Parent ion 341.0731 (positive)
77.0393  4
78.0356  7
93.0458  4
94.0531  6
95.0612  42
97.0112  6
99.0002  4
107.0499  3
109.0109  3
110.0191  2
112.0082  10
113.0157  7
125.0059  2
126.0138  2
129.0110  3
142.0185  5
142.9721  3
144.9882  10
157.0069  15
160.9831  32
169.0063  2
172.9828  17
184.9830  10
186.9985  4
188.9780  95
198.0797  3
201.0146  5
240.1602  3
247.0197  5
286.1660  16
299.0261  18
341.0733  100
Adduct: [M+H]+
Candidate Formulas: C15H17ClN2O3S (+2.9 ppm), C21H9FN2O2 (+3.0 ppm), C11H15F2N2O6P (+6.6 ppm), C14H14FN2O5P (+10.0 ppm); 117 CHNOPSFCl formulas within 10 ppm
Formula: C15H17ClN2O3S
Precursor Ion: C15H18ClN2O3S+
Fragments: 188.9780 C7H6ClO2S+, 160.9831 C6H6ClOS+, 95.0612 C5H7N2+
Smiles: CCCOc1cc(C)c(Cl)cc1S(=O)(=O)Nc1ccccn1
Instrument: Bruker timsTOF Pro 2
Collision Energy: 20/40/60 eV combined
Ccs: 176.3
